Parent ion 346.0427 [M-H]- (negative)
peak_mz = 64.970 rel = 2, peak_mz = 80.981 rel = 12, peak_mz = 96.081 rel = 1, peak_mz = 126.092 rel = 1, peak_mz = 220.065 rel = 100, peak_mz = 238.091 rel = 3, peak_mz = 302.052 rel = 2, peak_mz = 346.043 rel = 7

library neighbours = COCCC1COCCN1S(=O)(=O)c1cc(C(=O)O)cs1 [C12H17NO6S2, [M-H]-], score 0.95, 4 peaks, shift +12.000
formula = C13H17NO6S2
smiles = O=C(O)c1csc(S(=O)(=O)N2CCOC3(CCOCC3)C2)c1
instrument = Bruker timsTOF Pro 2
collision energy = stepped 20/40/60 eV
ccs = 181.9
